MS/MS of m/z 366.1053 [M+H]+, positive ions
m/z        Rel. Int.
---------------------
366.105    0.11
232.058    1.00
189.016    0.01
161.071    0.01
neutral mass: 365.0987
formula: C17H14F3N3O3
smiles: O=C(NCCn1cc(-c2ccco2)cn1)c1ccccc1OC(F)(F)F
instrument: Orbitrap ID-X
collision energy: 20% (normalized)
